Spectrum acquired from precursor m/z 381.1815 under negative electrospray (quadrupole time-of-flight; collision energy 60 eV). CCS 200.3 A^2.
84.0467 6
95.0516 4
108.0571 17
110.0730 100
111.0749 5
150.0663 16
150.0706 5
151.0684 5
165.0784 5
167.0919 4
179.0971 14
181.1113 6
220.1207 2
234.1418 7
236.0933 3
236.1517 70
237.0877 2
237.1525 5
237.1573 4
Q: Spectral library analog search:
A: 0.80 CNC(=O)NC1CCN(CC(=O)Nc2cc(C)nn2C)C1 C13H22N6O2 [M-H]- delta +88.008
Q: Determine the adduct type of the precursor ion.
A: [M+Cl]-
Q: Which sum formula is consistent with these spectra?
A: C17H26N6O2
Q: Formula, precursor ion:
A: C17H26ClN6O2-
Q: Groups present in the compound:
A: amide, tertiary amine, piperazine, pyrazole
Q: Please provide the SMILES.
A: Cc1cc(NC(=O)CN2CCN(Cc3c(C)noc3C)CC2)n(C)n1
Q: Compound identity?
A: 2-{4-[(3,5-dimethyl-1,2-oxazol-4-yl)methyl]piperazin-1-yl}-N-(1,3-dimethyl-1H-pyrazol-5-yl)acetamide
